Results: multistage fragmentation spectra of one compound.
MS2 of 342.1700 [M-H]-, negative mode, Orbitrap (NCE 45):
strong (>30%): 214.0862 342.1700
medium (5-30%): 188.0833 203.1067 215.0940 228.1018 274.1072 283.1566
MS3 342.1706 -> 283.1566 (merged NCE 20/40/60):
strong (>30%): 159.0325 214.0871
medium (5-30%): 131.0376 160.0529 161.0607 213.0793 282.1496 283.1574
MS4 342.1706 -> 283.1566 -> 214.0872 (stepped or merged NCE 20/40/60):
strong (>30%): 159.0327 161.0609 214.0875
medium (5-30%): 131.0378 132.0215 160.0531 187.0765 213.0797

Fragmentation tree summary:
C20H24NO4- -(C2H3O2)-> C18H21NO2- -(C5H9)-> C13H12NO2-
Question: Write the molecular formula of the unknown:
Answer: C20H25NO4
Question: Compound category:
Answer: Benzenoids > Phenol ethers > Anisoles
Question: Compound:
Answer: Cilomilast
Question: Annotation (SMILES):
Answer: COc1ccc(C2(C#N)CCC(C(=O)O)CC2)cc1OC1CCCC1
